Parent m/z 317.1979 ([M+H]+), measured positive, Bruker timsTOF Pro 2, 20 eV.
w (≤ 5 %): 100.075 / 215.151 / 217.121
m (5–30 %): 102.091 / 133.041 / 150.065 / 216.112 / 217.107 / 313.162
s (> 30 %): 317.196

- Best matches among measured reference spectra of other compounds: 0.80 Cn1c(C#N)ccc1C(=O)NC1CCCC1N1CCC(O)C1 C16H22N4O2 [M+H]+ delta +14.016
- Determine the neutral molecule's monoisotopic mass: 316.1899
- Molecular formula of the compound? C17H24N4O2
- Substructure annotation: amide; methoxy; tertiary amine; nitrile; pyrrolidine
- Top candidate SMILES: COC1CCN(C2CCCC2NC(=O)c2ccc(C#N)n2C)C1
